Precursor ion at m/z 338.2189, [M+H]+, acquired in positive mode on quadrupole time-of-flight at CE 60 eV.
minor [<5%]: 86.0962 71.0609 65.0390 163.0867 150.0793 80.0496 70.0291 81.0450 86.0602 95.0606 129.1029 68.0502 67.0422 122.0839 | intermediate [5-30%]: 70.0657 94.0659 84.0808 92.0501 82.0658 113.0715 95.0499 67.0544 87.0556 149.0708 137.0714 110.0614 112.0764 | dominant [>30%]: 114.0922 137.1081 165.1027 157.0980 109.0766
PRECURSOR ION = C16H28N5O3+
FORMULA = C16H27N5O3
NAME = 3-[(5,6-diethyl-3-oxo-2,3-dihydropyridazin-4-yl)methyl]-1-[2-(morpholin-4-yl)ethyl]urea
SMILES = CCc1n[nH]c(=O)c(CNC(=O)NCCN2CCOCC2)c1CC
